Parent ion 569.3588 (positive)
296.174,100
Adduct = [2M+Na]+
Neutral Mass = 273.1841
Formula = C16H23N3O
Fragments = 296.174 C16H23N3NaO+
Instrument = Bruker timsTOF Pro 2
Collision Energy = 20 eV
Ccs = 232.5
